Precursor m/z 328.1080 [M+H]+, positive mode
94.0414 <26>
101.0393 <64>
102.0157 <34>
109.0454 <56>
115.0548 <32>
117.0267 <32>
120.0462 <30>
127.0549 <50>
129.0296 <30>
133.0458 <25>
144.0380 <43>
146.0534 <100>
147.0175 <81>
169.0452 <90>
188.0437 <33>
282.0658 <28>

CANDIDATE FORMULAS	C15H13F4N3O (+3.8 ppm), C9H16ClF2N7O2 (-4.5 ppm), C11H19ClF5NO2 (-5.3 ppm), C11H20F2N3O2PS (+7.7 ppm), C9H18F5N3O2S (-10.0 ppm); 59 CHNOPSFCl formulas within 10 ppm
FORMULA	C15H13F4N3O
FRAGMENTS	282.0658 C13H8F4N3+, 127.0549 C7H8FO+
SMILES	Fc1ccc(C2CN(c3nccc(C(F)(F)F)n3)CCO2)cc1
INSTRUMENT	Bruker timsTOF Pro 2
COLLISION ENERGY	60 eV
